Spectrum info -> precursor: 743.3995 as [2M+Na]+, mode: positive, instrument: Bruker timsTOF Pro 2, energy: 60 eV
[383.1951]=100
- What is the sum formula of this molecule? C20H28N2O4
- Which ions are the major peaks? 383.1951 C20H28N2NaO4+
